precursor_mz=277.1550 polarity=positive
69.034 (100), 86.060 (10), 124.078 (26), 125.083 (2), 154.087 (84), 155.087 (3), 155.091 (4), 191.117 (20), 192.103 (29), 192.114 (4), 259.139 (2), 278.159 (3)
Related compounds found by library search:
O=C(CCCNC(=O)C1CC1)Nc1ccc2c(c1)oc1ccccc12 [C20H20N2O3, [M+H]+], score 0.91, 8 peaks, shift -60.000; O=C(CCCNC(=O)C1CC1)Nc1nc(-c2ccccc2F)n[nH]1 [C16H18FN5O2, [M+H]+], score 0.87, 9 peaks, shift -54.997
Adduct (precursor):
[M+H]+
Formulas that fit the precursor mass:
C15H20N2O3 (+1.2 ppm), C13H25O4P (-4.8 ppm), C13H17FN6 (-7.8 ppm); 13 CHNOPSFCl formulas within 10 ppm
Molecular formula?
C15H20N2O3
Fragment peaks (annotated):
192.103 C11H14NO2+; 191.117 C11H15N2O+; 154.087 C8H12NO2+; 124.078 C7H10NO+; 69.034 C4H5O+
Which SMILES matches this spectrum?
COc1ccccc1NC(=O)CCCNC(=O)C1CC1
Instrument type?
Bruker timsTOF Pro 2
Energy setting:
20 eV
Collision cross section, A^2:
168.7
